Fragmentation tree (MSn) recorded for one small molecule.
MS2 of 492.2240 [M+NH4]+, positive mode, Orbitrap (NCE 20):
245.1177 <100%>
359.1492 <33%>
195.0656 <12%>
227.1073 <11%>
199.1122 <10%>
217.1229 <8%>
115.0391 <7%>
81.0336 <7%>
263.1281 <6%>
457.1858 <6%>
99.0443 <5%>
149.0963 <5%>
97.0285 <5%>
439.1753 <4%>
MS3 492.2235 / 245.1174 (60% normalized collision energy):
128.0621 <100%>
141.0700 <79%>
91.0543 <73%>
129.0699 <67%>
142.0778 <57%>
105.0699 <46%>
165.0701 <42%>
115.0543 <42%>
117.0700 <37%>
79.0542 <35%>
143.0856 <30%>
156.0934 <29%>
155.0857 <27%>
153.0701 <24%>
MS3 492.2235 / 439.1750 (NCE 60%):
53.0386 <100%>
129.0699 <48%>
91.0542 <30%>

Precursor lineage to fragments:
C25H34NO9+, minus C10H17NO6 gives C15H17O3+
C25H34NO9+, minus H7NO2 gives C25H27O7+
Formula	C25H30O9
Class	Prenol lipids / Terpene lactones
Smiles	C=C1CC(OC(=O)C(=CCO)COC(=O)C(C)=CCO)C2C(=C)C(=O)OC2C2C(C)C(=O)CC12
Main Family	Asteraceae
